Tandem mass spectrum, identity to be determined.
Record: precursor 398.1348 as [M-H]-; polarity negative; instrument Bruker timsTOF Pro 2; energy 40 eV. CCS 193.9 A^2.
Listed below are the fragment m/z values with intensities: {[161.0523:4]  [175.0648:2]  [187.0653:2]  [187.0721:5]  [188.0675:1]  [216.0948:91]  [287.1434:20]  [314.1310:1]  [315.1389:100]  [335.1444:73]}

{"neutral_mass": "399.1417", "precursor_ion": "C21H21FN3O2S-", "formula": "C21H22FN3O2S", "rdbe": "12", "groups": "amide; benzene ring; piperidine; imidazole; aryl fluoride", "smiles": "CS(=O)Cc1cccc(C(=O)N2CCC(c3nc4c(F)cccc4[nH]3)CC2)c1"}
